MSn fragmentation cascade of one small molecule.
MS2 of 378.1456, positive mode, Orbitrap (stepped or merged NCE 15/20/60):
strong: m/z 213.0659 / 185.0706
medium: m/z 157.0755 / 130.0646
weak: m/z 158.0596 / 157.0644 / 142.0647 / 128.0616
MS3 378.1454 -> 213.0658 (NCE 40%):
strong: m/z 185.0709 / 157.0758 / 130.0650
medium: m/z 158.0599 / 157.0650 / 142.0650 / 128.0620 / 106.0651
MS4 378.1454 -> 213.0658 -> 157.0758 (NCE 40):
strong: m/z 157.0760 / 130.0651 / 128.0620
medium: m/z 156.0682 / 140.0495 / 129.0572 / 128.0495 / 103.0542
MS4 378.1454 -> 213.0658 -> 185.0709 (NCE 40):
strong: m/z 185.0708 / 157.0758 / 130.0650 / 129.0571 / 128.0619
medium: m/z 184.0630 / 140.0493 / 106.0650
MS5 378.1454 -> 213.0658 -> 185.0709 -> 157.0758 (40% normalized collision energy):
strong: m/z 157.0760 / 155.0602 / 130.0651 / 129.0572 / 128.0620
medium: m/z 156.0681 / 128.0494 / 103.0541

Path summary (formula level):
C21H20N3O4+ -(C9H11NO2)-> C12H9N2O2+ -(C2O2)-> C10H9N2+
C21H20N3O4+ -(C9H11NO2)-> C12H9N2O2+ -(CO)-> C11H9N2O+ -(CO)-> C10H9N2+
What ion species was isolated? [M+H]+. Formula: C21H19N3O4. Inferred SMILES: O=C(Cn1nc(-c2ccccc2)ccc1=O)NC(Cc1ccccc1)C(=O)O.
